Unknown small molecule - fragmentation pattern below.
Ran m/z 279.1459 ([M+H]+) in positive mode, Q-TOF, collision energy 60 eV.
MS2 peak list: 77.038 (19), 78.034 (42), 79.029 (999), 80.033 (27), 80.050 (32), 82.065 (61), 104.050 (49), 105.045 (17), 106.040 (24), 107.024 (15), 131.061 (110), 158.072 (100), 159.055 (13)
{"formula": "C13H18N4O3", "name": "2-{ethyl[3-(pyrazine-2-amido)cyclobutyl]amino}acetic acid", "smiles": "CCN(CC(=O)O)C1CC(NC(=O)c2cnccn2)C1"}
